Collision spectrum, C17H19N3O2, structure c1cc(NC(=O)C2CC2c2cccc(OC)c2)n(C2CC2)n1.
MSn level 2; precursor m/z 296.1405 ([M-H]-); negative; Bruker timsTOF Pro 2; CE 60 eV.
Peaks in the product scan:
(81.033 m/z, 12)
(82.041 m/z, 86) C3H4N3-
(94.043 m/z, 3) C4H4N3-
(102.047 m/z, 2) C8H6-
(103.055 m/z, 6) C8H7-
(106.042 m/z, 11) C5H4N3-
(108.021 m/z, 6) C4H2N3O-
(117.034 m/z, 28) C8H5O-
(120.056 m/z, 2) C6H6N3-
(130.042 m/z, 39) C7H4N3-
(131.050 m/z, 100) C9H7O-
(132.057 m/z, 25) C7H6N3-
(157.027 m/z, 2)
(158.037 m/z, 28)
(159.045 m/z, 7) C10H7O2-
CCS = 181.8
